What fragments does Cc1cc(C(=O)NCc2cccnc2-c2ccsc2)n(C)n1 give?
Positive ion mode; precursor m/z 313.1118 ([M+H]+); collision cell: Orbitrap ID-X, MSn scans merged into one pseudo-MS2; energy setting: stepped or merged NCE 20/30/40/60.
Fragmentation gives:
{"peak_list": {"77.038": 0.229,"78.034": 0.072,"95.049": 0.148,"102.046": 0.183,"103.054": 0.160,"114.046": 0.076,"123.055": 0.085,"128.049": 0.067,"129.057": 0.095,"130.065": 0.800,"140.049": 0.066,"141.057": 0.294,"145.011": 0.078,"146.018": 0.088,"147.026": 0.075,"162.037": 0.083,"172.021": 0.265,"173.029": 0.682,"174.037": 1.000,"313.112": 0.424}}
